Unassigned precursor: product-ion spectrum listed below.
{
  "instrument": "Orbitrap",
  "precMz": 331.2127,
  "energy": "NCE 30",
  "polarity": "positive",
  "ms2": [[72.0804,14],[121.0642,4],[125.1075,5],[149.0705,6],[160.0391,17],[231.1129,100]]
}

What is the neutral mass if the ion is [M+H]+? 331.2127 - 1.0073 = 330.2054 Da.
12 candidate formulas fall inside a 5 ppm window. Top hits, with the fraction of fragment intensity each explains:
C18H26N4O2 -0.5 ppm, 100%
C10H28ClFN8O -1.3 ppm, 90%
C13H27ClN8 +2.1 ppm, 93%
C11H26N10S -2.5 ppm, 82%
Fragment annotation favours C18H26N4O2, with a -0.5 ppm error and RDBE of 8.
Observed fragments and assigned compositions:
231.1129 C13H15N2O2+, loss of C5H12N2
160.0391 C9H6NO2+, loss of C9H21N3
149.0705 C8H9N2O+, loss of C10H18N2O
121.0642 C8H9O+, loss of C10H18N4O
72.0804 C4H10N+, loss of C14H17N3O2
Answer: C18H26N4O2, CN1CCN(C(=O)c2ccc(CNC(=O)N3CCCC3)cc2)CC1
